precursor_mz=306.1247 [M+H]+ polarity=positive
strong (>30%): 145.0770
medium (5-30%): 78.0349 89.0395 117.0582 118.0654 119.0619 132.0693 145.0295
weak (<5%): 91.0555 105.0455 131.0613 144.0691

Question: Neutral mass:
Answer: 305.1164
Question: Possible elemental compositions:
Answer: C12H21Cl2N5 (+0.1 ppm), C18H15N3O2 (+3.3 ppm), C10H16F5N3O2 (+3.8 ppm); 39 CHNOPSFCl formulas within 10 ppm
Question: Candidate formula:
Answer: C18H15N3O2
Question: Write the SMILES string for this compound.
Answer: O=C(NCCc1cn2ccccc2n1)c1cc2ccccc2o1
Question: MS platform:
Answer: Bruker timsTOF Pro 2
Question: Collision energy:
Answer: 60 eV
Question: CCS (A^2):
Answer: 174.0
